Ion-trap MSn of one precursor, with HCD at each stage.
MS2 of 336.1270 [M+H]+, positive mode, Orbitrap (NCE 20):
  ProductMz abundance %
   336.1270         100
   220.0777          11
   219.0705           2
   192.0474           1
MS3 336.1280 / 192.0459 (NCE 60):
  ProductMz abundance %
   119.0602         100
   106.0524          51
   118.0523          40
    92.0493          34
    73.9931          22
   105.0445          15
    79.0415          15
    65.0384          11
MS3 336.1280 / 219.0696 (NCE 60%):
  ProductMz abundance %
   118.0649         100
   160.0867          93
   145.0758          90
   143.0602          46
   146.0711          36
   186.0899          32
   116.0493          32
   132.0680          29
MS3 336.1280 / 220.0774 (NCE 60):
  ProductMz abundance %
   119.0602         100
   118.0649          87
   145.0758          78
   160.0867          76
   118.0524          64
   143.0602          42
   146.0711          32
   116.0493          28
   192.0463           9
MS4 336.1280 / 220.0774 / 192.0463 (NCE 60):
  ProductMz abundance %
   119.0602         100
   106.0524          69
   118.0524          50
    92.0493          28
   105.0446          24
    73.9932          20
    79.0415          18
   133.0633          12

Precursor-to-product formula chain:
C18H18N5S+, minus C10H10N gives C8H8N4S+
C18H18N5S+, minus C8H7N gives C10H11N4S+
C18H18N5S+, minus C8H6N gives C10H12N4S+, minus C2H4 gives C8H8N4S+
1. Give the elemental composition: C18H17N5S
2. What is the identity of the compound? 2-({[5-(4-aminophenyl)-4-ethyl-4H-1,2,4-triazol-3-yl]sulfanyl}methyl)benzonitrile
3. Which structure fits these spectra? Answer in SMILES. CCn1c(SCc2ccccc2C#N)nnc1-c1ccc(N)cc1
